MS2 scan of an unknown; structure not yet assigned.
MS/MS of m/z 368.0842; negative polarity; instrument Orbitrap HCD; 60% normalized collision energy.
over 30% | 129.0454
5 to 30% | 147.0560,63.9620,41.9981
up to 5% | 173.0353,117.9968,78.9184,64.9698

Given [M+Cl]-, one obtains M = 368.0842 - 34.9694 = 333.1148 Da.
Accurate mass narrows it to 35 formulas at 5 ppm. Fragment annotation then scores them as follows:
C16H19N3O3S +0.3 ppm, 99%
C14H13F2N7O -0.5 ppm, 91%
C10H20N7O2PS +3.4 ppm, 96%
C11H14F3N7O2 -3.9 ppm, 91%
C9H16FN9O2S +4.9 ppm, 96%
Since C16H19N3O3S explains more fragment intensity than any rival, it was chosen (+0.3 ppm, RDBE 9).
Fragment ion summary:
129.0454 C8H5N2-, loss of C8H14ClNO3S
63.9620 O2S-, loss of C16H19ClN3O
41.9981 CNO-, loss of C15H19ClN2O2S; cyanate
Annotation: C1CC(NC(=O)c2ccnc3ccncc23)CC(C)(C)S1(=O)=O, C16H19N3O3S
